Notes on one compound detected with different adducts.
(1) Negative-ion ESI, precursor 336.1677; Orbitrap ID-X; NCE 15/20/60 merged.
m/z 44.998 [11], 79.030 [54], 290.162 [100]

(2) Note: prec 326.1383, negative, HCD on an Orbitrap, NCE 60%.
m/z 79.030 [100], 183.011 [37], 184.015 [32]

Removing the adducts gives 291.1695 from 336.1677 as [M+HCOO]-, 291.1689 from 326.1383 as [M+Cl]-.
1. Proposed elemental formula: C14H21N5O2
2. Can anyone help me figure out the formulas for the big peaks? from the [M+Cl]- precursor, 79.030 C4H3N2-
3. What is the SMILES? CN(C)C(=O)CN1CCC(NC(=O)c2ccnnc2)CC1
